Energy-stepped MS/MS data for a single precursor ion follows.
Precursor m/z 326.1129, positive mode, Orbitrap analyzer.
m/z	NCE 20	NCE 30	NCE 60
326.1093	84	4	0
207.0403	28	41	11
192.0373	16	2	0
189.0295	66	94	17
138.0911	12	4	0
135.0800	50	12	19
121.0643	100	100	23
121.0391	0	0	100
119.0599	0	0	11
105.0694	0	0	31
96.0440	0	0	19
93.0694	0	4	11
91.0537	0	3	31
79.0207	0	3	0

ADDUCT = [M+H]+
FRAGMENTS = 189.0295 C9H5N2O3+; 138.0911 C8H12NO+; 121.0643 C8H9O+; 119.0599 C7H7N2+; 105.0694 C8H9+; 93.0694 C7H9+; 91.0537 C7H7+
FORMULA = C17H15N3O4
SMILES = COc1ccccc1CNC(=O)c1c(O)nc2ccccn2c1=O
